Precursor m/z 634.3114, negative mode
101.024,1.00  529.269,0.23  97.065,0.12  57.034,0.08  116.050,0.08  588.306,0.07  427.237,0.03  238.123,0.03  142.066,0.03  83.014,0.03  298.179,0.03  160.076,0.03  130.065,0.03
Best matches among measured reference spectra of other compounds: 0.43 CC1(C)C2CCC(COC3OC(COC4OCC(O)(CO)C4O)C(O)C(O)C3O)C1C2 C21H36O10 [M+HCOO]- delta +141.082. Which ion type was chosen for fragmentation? [M+HCOO]-. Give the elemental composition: C34H43N3O6. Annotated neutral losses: CH2O2 (formic acid from the adduct) to 588.306. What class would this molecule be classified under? Indoles. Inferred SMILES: CC(=O)NC1CC(=O)C23C(=O)NC(Cc4c[nH]c5ccccc45)C2C(C)=C(C)C(O)C3C=CCC(C)C=C(C)C(O)C1O. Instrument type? Orbitrap ID-X, MSn scans merged into one pseudo-MS2. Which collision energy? NCE 15/20/40/60 merged.
